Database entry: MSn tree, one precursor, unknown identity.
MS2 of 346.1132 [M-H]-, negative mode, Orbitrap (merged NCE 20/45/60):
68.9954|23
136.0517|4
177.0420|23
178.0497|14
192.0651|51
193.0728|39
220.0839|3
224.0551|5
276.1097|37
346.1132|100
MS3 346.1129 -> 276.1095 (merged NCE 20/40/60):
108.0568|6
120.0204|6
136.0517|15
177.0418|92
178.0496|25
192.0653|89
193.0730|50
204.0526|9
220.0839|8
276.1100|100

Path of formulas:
C13H15F3N5O3- -(CHF3)-> C12H14N5O3-
Best-fit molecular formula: C13H16F3N5O3
What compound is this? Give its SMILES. Cn1c(=O)c2[nH]c(CN3CCC(O)(C(F)(F)F)C3)nc2n(C)c1=O
